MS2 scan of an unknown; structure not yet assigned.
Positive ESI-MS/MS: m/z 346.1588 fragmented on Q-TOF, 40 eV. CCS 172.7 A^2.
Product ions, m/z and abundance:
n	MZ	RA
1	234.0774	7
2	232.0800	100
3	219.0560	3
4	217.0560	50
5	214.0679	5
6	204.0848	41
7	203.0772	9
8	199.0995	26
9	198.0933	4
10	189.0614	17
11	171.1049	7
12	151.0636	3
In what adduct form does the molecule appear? [M+H]+. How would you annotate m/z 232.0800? C13H14NOS+. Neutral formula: C18H23N3O2S. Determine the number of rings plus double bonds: 9. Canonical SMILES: Cc1sc(-n2c(C)ccc2C)c(C(=O)N2CCNC(=O)CC2)c1C.
